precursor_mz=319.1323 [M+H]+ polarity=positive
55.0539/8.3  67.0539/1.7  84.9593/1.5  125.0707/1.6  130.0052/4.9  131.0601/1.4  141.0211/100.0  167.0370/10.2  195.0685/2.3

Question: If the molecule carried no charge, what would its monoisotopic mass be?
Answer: 318.1247
Question: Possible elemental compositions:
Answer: C16H19ClN4O (+0.9 ppm), C11H24F2N2O2S2 (+0.9 ppm), C21H18O3 (-1.8 ppm), C10H23FN2O6S (-3.3 ppm), C8H17F3N6O4 (-4.1 ppm); 27 CHNOPSFCl formulas within 5 ppm
Question: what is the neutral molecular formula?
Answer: C16H19ClN4O
Question: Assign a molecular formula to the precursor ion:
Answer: C16H20ClN4O+
Question: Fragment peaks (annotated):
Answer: 167.0370 C8H8ClN2+; 141.0211 C6H6ClN2+; 55.0539 C4H7+
Question: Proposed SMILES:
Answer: CCc1cnc(OC2CCN(c3ncccc3Cl)CC2)nc1
Question: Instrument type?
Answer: Orbitrap ID-X
Question: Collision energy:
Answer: 60% (normalized)
